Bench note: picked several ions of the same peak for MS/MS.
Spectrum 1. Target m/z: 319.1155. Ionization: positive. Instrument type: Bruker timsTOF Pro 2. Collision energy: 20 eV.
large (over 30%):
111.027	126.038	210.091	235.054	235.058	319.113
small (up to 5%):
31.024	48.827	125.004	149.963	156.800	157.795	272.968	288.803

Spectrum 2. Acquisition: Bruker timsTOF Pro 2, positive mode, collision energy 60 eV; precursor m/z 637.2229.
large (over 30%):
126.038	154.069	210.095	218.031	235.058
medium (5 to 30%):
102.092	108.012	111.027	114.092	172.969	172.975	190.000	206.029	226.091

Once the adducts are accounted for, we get 318.1082 from 319.1155 as [M+H]+; 318.1078 from 637.2229 as [2M+H]+.
formula: C13H22N2O3S2
fragments: from the [M+H]+ precursor, 235.058 C8H15N2O2S2+; 126.038 C6H8NS+; 111.027 C6H7S+
smiles: CN(C)S(=O)(=O)c1ccc(CCNC(=O)C(C)(C)C)s1
